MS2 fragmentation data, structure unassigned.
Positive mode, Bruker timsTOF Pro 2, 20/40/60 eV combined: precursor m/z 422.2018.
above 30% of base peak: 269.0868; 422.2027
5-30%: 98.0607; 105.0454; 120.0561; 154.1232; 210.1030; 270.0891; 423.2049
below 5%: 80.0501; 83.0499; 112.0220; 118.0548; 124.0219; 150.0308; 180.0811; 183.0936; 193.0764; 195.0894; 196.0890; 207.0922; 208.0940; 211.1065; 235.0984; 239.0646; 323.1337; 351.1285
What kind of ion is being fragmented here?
[M+H]+
Monoisotopic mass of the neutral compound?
421.1936
The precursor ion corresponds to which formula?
C23H28N5OS+
Which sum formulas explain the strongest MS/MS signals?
269.0868 C14H13N4S+; 235.0984 C14H11N4+; 154.1232 C9H16NO+; 98.0607 C5H8NO+
Annotation, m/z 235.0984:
C14H11N4+
The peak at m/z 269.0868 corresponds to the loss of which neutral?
C9H15NO
Empirical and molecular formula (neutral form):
C23H27N5OS
Total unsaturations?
13
Please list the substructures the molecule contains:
amide, thioether, benzene ring, pyridine, pyrrolidine
Give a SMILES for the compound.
Cc1ccccc1-n1c(SC(C(=O)N2CCCC2)C(C)C)nnc1-c1ccncc1
